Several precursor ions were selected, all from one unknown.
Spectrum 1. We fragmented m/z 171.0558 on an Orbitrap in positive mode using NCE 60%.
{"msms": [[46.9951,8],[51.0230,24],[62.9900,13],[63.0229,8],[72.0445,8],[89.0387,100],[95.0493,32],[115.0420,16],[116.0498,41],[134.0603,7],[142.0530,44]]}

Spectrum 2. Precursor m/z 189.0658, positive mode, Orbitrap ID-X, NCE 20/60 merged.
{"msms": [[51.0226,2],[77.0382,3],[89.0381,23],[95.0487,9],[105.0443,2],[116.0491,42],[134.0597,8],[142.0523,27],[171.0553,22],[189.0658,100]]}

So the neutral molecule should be 188.0591 from 171.0558 as [M+H-H2O]+; 188.0585 from 189.0658 as [M+H]+.
{"formula": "C10H8N2O2", "fragments": "from the [M+H]+ precursor, 171.0553 C10H7N2O+, 142.0523 C9H6N2+", "smiles": "O=C(O)c1ccn(-c2ccccc2)n1", "name": "1-phenyl-1H-pyrazole-3-carboxylic acid"}
